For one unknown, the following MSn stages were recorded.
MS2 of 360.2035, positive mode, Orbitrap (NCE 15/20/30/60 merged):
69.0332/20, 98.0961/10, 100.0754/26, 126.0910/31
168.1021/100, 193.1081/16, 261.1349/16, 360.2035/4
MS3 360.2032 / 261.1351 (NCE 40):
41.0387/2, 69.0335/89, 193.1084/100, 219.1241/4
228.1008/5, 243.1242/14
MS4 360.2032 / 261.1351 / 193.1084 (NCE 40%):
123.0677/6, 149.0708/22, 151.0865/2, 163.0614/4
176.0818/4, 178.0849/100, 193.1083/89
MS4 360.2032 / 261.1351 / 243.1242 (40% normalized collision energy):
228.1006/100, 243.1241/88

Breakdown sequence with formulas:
C18H26N5O3+, minus C5H9NO gives C13H17N4O2+, minus C4H4O gives C9H13N4O+
C18H26N5O3+, minus C5H9NO gives C13H17N4O2+, minus H2O gives C13H15N4O+
- How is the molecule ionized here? [M+H]+
- Write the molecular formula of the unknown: C18H25N5O3
- Please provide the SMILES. Cc1cc2c(c(NC(=O)CC(C)N3CCCCC3=O)nn2C)c(=O)n1C
